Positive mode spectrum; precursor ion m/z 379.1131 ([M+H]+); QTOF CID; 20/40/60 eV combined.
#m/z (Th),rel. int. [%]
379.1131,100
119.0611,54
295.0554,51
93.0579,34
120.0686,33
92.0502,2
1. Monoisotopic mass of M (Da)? 378.1050
2. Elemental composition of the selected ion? C18H20FN2O4S+
3. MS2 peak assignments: 295.0554 C13H12FN2O3S+, 120.0686 C7H8N2+
4. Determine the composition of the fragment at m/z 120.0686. C7H8N2+
5. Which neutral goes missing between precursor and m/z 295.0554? C5H8O
6. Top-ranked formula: C18H19FN2O4S
7. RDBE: 10
8. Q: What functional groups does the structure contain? aniline nitrogen, sulfonamide, benzene ring, pyridine, aryl fluoride
9. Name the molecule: 1-[3-fluoro-4-(oxan-4-yloxy)benzenesulfonyl]-1H,2H,3H-pyrrolo[3,2-c]pyridine
10. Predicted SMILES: O=S(=O)(c1ccc(OC2CCOCC2)c(F)c1)N1CCc2cnccc21
